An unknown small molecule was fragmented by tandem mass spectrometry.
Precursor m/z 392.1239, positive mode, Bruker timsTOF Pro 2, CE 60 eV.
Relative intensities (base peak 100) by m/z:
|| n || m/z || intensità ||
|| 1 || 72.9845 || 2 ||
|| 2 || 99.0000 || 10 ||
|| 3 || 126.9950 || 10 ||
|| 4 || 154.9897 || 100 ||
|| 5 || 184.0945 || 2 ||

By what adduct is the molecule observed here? [M+H]+
Candidate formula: C18H21ClF3NO3
Any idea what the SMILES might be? O=C(c1ccc(OC2CCC2)cc1Cl)N1CCCC(O)(C(F)(F)F)CC1
